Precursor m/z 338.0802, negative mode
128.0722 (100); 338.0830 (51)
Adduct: [M-H]-
Candidate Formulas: C16H18ClNO5 (+0.4 ppm), C10H13F4N7S (-4.3 ppm), C9H16Cl2FN9 (-4.4 ppm); 86 CHNOPSFCl formulas within 10 ppm
Formula: C16H18ClNO5
Fragments: 128.0722 C6H10NO2-
Smiles: c12c(Cl)cc(CC(=O)N3CCC(C)(C(=O)O)C3)cc1OCCO2
Instrument: Bruker timsTOF Pro 2
Collision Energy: 20 eV
Ccs: 185.8
